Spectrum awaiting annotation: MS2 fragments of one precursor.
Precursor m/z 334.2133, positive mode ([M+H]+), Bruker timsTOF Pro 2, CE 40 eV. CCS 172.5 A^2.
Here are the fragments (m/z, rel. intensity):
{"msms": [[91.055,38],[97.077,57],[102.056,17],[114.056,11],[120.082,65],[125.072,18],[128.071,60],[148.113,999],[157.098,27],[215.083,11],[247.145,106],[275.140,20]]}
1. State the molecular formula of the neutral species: C18H27N3O3
2. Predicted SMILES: CCN(C)C(C(=O)N1CCCN(C(=O)OC)CC1)c1ccccc1
3. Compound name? methyl 4-{2-[ethyl(methyl)amino]-2-phenylacetyl}-1,4-diazepane-1-carboxylate
